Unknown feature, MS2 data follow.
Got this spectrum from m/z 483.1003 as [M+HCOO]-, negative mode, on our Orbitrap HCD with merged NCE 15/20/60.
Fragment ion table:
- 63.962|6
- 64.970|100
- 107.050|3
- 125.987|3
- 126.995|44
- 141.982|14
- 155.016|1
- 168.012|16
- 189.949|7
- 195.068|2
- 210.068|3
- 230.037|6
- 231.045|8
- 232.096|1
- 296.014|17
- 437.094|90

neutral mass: 438.1016
precursor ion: C21H24ClN2O7S-
fragments: 437.094 C20H22ClN2O5S-; 296.014 C13H11ClNO3S-; 210.068 C11H13ClNO-; 64.970 HO2S-; 63.962 O2S-
neutral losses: CH2O2 (formic acid from the adduct) to 437.094
formula: C20H23ClN2O5S
rdbe: 10
groups: amide, sulfonamide, benzene ring, aryl chloride
smiles: O=C(COc1ccc(S(=O)(=O)NCc2ccccc2)cc1Cl)NCC1CCCO1
